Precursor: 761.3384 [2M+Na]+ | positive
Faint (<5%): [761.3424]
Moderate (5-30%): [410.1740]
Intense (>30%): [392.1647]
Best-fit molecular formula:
C19H25F2NO4
Which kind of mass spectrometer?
Bruker timsTOF Pro 2
Which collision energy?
20/40/60 eV combined
Collision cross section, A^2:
277.8
